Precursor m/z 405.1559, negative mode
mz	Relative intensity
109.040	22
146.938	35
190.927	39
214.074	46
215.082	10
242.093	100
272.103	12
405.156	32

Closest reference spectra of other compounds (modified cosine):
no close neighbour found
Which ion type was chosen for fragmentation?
[M-H]-
Which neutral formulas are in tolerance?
C17H31ClN4OS2 (+1.0 ppm), C22H22N4O4 (-2.3 ppm), C14H24ClFN8O3 (-3.0 ppm), C17H25F3N4O2S (-4.6 ppm); 72 CHNOPSFCl formulas within 5 ppm
Anyone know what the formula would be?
C22H22N4O4
Any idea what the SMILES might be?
c1(C(=O)Nc2ccc(C)cc2)ccc(=O)n(CC(=O)NCc2ccccc2OC)n1
Which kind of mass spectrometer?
Orbitrap ID-X
Which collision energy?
NCE 20
